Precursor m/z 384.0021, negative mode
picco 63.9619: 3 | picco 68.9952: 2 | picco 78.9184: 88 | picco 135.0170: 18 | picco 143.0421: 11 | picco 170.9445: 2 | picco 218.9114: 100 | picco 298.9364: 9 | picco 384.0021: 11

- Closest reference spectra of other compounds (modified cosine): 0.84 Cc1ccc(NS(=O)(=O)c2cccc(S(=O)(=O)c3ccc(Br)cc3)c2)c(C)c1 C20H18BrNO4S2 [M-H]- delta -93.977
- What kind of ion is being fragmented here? [M-H]-
- Deduce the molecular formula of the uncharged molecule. C14H16BrN3O3S
- Any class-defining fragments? 78.9184 = bromide
- Deduced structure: O=S(=O)(Nc1cnn(CC2CCCO2)c1)c1cccc(Br)c1
- Which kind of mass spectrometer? Orbitrap ID-X
- Which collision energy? 45% (normalized)
